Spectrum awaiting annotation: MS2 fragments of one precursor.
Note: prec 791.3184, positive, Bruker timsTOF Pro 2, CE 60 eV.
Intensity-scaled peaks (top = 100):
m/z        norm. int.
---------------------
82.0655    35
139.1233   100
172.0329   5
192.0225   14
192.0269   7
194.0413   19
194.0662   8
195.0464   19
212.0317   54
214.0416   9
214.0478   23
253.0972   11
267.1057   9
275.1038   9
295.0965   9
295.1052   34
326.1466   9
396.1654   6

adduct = [2M+H]+
neutral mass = 395.1569
fragments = 139.1233 C8H15N2+; 82.0655 C5H8N+
formula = C18H20F3N5O2
smiles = CC(=O)N(C)C1CCN(C(=O)c2cn(-c3ccccc3C(F)(F)F)nn2)CC1
